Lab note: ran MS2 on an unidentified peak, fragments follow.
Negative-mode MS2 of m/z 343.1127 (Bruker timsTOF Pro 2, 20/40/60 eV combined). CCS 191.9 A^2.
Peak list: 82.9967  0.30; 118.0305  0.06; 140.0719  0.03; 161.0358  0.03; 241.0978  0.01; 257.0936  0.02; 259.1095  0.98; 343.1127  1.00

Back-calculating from [M-H]-, 343.1127 + 1.0073 yields a neutral mass of 344.1200 Da.
formula_candidates=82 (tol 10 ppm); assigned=C18H20N2O3S; error=+1.5 ppm; rdbe=10
Given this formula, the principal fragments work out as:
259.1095 C14H15N2O3-, loss of C4H4S
161.0358 C8H5N2O2-, loss of C10H14OS
140.0719 C7H10NO2-, loss of C11H9NOS
118.0305 C7H4NO-, loss of C11H15NO2S
82.9967 C4H3S-, loss of C14H16N2O3
Annotation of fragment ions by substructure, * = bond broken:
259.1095 *C(=O)Nc1cccc(C(=O)NC2CCC(O)CC2)c1
161.0358 *NC(=O)c1cccc(NC(*)=O)c1
140.0719 *C(=O)NC1CCC(O)CC1
82.9967 *c1cccs1
Confirmed: O=C(NC1CCC(O)CC1)c1cccc(NC(=O)c2cccs2)c1 (C18H20N2O3S).
